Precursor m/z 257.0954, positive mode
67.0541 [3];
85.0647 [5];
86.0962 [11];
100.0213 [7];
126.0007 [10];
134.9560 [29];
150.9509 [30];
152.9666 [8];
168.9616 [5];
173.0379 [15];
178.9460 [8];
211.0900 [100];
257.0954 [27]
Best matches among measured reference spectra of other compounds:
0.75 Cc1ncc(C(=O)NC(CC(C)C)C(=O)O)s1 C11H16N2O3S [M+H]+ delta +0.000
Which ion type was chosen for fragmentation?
[M+H]+
Candidate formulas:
C11H16N2O3S (-0.2 ppm), C9H10F2N6O (-1.1 ppm), C12H9FN6 (+3.3 ppm), C8H14F2N2O5 (+4.1 ppm); 13 CHNOPSFCl formulas within 5 ppm
Formula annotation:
C11H16N2O3S
Give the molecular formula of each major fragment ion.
211.0900 C10H15N2OS+, 173.0379 C6H9N2O2S+, 126.0007 C5H4NOS+, 100.0213 C4H6NS+, 86.0962 C5H12N+
Molecular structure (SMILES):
s1cnc(C)c1C(=O)NC(C(=O)O)C(C)(C)C
Instrument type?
Orbitrap ID-X
Collision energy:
30% (normalized)
